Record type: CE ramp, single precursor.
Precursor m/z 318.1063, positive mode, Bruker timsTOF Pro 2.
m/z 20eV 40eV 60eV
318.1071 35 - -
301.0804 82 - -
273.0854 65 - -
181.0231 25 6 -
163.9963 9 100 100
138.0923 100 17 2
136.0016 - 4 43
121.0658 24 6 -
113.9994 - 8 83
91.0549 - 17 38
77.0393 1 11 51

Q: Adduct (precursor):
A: [M+H]+
Q: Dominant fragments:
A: 301.0804 C13H12F3N2O3+; 273.0854 C12H12F3N2O2+; 181.0231 C5H4F3N2O2+; 163.9963 C5HF3NO2+; 136.0016 C4HF3NO+
Q: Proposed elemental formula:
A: C13H14F3N3O3
Q: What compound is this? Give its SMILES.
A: O=C1CCC(NC(=O)c2ncoc2C(F)(F)F)C(C2CC2)N1
